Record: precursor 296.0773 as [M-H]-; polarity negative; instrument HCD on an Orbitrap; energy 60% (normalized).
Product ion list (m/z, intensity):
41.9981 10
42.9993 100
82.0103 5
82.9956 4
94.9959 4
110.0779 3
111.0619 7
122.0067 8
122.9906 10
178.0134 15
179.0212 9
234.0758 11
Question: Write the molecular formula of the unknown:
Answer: C12H16BNO5S
Question: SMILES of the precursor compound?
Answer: O=C(O)CC1CCC(NC(=O)Cc2cccs2)B(O)O1
Question: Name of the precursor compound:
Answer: Vaborbactam
